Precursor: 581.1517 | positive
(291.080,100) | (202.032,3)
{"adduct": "[2M+H]+", "neutral_mass": "290.0725", "formula": "C14H14N2O3S", "fragments": "202.032 C11H8NOS+", "groups": "carboxylic acid; amide; benzene ring; thiazole", "smiles": "s1cc(-c2cccc(C(=O)NCCC(=O)O)c2)nc1C", "instrument": "Bruker timsTOF Pro 2", "collision_energy": "20 eV", "ccs": "221.7"}
